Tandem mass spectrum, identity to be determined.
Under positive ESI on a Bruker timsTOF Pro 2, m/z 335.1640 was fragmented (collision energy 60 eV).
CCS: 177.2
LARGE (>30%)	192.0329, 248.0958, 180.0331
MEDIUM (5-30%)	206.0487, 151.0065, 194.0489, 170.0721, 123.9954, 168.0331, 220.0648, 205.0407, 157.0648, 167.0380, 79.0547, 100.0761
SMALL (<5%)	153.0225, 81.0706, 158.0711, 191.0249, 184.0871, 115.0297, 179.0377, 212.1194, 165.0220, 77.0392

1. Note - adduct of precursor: [M+H]+
2. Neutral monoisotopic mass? 334.1560
3. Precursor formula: C17H24ClN4O+
4. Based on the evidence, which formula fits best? C17H23ClN4O
5. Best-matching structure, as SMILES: Cc1nc(N2CCCCC2CN2CCOCC2)c(Cl)cc1C#N
6. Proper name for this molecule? 5-chloro-2-methyl-6-{2-[(morpholin-4-yl)methyl]piperidin-1-yl}pyridine-3-carbonitrile
